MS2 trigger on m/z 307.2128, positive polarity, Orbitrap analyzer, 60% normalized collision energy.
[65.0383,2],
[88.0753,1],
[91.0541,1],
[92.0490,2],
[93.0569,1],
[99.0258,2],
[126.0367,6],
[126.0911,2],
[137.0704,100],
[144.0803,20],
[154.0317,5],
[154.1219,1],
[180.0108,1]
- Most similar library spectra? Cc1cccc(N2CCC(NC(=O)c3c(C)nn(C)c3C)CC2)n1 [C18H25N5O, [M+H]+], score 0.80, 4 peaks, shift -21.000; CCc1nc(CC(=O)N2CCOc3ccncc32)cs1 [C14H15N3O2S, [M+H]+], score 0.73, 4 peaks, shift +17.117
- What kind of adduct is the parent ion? [M+H]+
- Which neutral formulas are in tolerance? C16H26N4O2 (-0.2 ppm), C16H34OS2 (+1.4 ppm), C13H27FN4O3 (-3.9 ppm); 7 CHNOPSFCl formulas within 5 ppm
- Identify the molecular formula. C16H26N4O2
- Assign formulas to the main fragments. 137.0704 C7H9N2O+
- Functional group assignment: amide; tertiary amine; morpholine; pyrazole
- Assigned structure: Cc1nn(C)c(C)c1C(=O)NCC1(N2CCOCC2)CCC1
